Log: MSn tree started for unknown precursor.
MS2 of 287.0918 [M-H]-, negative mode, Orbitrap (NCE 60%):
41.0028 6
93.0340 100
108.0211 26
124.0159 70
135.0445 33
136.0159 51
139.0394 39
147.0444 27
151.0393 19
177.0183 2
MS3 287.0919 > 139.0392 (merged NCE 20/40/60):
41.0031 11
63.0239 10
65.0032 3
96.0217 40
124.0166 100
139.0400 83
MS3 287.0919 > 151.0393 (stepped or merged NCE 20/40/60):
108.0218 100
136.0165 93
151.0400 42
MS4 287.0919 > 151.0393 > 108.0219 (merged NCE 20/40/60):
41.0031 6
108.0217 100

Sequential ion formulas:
C16H15O5- -(C9H8O2)-> C7H7O3-
C16H15O5- -(C8H8O2)-> C8H7O3- -(C2H3O)-> C6H4O2-
1. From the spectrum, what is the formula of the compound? C16H16O5
2. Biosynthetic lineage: Shikimates and Phenylpropanoids / Flavonoids / Chalcones
3. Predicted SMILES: COc1cc(O)cc(O)c1CCC(=O)c1ccc(O)cc1
4. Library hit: Loureirin D
5. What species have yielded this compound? Dracaena cochinchinensis
